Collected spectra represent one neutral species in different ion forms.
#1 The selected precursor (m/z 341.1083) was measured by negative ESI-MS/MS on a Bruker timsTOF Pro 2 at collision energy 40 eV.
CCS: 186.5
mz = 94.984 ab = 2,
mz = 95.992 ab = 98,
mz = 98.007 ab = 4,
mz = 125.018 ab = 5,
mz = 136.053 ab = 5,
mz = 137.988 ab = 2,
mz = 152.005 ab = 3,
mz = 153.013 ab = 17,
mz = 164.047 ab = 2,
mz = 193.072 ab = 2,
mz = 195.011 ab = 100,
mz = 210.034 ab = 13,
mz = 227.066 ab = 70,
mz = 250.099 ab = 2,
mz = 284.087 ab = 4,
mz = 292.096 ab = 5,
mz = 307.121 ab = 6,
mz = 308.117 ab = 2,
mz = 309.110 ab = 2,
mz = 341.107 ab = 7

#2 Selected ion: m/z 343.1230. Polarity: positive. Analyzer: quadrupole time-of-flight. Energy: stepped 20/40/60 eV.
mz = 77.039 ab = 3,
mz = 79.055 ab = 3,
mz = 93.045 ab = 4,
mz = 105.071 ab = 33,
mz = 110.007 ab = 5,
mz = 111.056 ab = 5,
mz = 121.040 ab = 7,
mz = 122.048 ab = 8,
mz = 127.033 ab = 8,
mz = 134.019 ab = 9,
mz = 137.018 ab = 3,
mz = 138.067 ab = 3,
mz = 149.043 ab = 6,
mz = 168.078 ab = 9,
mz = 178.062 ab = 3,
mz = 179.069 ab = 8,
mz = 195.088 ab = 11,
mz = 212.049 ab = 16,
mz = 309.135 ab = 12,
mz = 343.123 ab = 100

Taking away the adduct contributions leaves 342.1156 from 341.1083 as [M-H]-, 342.1157 from 343.1230 as [M+H]+.
formula: C17H18N4O2S
fragments: from the [M+H]+ precursor, 122.048 C6H6N2O+; 121.040 C6H5N2O+; 111.056 C5H7N2O+; 105.071 C8H9+; 93.045 C5H5N2+
smiles: Cc1cccc(Cc2nc(-c3c(N)n(C)c(=O)n(C)c3=O)cs2)c1
